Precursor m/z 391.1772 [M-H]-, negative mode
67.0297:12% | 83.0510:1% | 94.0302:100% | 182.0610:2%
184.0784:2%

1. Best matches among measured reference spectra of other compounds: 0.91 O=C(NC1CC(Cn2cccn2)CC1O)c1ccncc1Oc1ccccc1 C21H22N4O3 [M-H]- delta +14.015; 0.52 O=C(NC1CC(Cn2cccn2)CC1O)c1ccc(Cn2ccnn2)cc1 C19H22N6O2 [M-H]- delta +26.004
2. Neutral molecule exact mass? 392.1848
3. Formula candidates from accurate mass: C22H24N4O3 (-0.9 ppm), C15H29N4O6P (+5.1 ppm), C12H27F3N6O3S (+7.0 ppm), C17H30FN2O5P (-8.1 ppm); 94 CHNOPSFCl formulas within 10 ppm
4. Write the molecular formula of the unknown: C22H24N4O3
5. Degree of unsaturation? 13
6. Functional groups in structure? amide; alcohol; benzene ring; pyridine; pyrazole
7. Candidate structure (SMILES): Cc1ccc(C(=O)NC2CC(Cn3cccn3)CC2O)cc1Oc1ccncc1
8. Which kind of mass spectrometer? Bruker timsTOF Pro 2
9. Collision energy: 60 eV
10. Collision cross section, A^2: 207.2
